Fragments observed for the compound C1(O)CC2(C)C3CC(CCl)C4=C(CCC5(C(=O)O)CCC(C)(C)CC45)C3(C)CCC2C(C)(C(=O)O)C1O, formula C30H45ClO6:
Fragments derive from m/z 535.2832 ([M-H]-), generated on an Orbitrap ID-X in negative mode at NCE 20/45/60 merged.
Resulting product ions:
535.282,100 [C30H44ClO6-]
481.294,14 [C30H41O5-]
517.271,11 [C30H42ClO5-]
423.287,5
